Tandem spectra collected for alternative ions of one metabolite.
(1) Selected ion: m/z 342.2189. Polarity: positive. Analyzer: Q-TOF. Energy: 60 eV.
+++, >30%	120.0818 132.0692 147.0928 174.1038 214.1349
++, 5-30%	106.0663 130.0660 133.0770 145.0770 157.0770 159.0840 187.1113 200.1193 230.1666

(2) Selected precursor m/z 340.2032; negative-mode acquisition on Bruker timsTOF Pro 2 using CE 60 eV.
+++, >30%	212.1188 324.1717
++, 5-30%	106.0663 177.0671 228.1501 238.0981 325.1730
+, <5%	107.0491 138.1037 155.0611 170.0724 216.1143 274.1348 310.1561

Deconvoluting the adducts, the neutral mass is 341.2116 from 342.2189 as [M+H]+; 341.2105 from 340.2032 as [M-H]-.
Formula	C20H27N3O2
Fragments	from the [M-H]- precursor, 324.1717 C19H22N3O2-; 238.0981 C14H12N3O-; 212.1188 C13H14N3-; 177.0671 C9H9N2O2-; 106.0663 C7H8N-
Smiles	Cc1cccc(-n2nc(C(C)(C)C)cc2NC(=O)C2CCOCC2)c1
